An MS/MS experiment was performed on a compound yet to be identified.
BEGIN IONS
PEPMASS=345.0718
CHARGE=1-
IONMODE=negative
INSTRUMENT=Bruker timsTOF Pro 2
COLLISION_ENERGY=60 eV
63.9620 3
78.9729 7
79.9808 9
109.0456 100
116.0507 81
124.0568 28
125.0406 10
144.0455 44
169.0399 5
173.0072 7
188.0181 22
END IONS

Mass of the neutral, [M-H]- basis: 345.0718 + 1.0073 = 346.0791 Da
Elemental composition C17H15FN2O3S (+1.0 ppm, RDBE 11), picked from 111 formulas within 10 ppm.
Fragment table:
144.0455 C9H6NO-, loss of C8H8FNO2S
116.0507 C8H6N-, loss of C9H8FNO3S
109.0456 C7H6F-, loss of C10H8N2O3S
79.9808 H2NO2S-, loss of C17H12FNO
78.9729 HNO2S-, loss of C17H13FNO
Assigned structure Cc1cc(S(=O)(=O)NCc2cc(=O)[nH]c3ccccc23)ccc1F; molecular formula C17H15FN2O3S.
